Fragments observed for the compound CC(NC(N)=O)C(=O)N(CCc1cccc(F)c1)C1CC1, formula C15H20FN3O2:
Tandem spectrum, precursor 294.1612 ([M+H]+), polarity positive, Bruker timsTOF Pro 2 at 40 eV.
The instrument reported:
70.0283	2
77.0391	2
87.0553	4
103.0545	29
123.0605	100
135.0600	2
180.1185	23
180.1232	5
